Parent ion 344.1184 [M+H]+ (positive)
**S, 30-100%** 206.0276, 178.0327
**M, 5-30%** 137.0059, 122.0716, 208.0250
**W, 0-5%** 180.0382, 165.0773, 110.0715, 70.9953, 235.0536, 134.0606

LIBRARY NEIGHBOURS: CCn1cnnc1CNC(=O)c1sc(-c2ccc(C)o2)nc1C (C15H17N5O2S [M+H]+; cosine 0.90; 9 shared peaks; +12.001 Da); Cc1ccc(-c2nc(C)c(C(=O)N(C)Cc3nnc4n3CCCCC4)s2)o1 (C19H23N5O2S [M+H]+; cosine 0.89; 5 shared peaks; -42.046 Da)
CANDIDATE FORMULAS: C11H12F3N9O (-1.7 ppm), C16H17N5O2S (+2.4 ppm), C14H16F3N5S (+9.5 ppm); 72 CHNOPSFCl formulas within 10 ppm
FORMULA: C16H17N5O2S
FRAGMENTS: 206.0276 C10H8NO2S+, 178.0327 C9H8NOS+, 122.0716 C6H8N3+
SMILES: Cc1ccc(-c2nc(C)c(C(=O)NCc3nnc4n3CCC4)s2)o1
INSTRUMENT: Bruker timsTOF Pro 2
COLLISION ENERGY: 40 eV
CCS: 189.2
